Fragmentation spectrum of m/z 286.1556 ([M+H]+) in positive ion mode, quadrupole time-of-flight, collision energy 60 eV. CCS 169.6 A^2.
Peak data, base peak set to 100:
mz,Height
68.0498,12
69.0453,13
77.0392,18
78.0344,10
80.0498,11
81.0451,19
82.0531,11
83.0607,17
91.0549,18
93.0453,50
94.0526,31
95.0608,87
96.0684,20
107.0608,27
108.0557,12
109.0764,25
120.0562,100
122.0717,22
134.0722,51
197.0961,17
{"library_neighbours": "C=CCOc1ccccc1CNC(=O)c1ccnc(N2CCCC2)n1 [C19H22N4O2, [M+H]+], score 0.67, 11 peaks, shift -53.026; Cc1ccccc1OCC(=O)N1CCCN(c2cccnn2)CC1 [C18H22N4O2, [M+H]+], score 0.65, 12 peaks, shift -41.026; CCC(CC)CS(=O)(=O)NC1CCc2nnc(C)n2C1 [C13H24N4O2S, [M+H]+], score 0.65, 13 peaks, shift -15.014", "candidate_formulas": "C13H20FN3O3 (-1.9 ppm), C16H19N3O2 (+2.1 ppm), C8H23N5O4S (+4.4 ppm); 21 CHNOPSFCl formulas within 10 ppm", "formula": "C16H19N3O2", "smiles": "COc1cccc(C2CN(c3nccnc3C)CCO2)c1"}
